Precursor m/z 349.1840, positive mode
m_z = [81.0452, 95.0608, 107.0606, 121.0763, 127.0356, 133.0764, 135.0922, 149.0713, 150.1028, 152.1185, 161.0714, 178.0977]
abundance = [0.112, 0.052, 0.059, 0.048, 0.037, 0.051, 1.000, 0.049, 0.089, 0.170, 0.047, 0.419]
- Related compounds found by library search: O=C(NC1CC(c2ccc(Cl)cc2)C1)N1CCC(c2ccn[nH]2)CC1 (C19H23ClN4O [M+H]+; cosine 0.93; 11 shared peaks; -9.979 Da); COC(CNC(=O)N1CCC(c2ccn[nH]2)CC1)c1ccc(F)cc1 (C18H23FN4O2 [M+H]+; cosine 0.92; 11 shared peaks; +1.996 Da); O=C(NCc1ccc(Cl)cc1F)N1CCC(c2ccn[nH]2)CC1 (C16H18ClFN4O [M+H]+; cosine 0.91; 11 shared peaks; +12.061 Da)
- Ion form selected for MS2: [M+H]+
- Formulas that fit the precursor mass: C18H22F2N4O (+1.6 ppm), C16H27F2N2O2P (-3.2 ppm), C14H29N4O2PS (+5.3 ppm); 45 CHNOPSFCl formulas within 10 ppm
- Suggest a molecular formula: C18H22F2N4O
- Neutral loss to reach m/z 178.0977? C9H11F2N
- Give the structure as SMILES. CC(CNC(=O)N1CCC(c2ccn[nH]2)CC1)c1ccc(F)cc1F
- Which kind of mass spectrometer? Bruker timsTOF Pro 2
- Collision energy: 40 eV
- CCS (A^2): 174.0
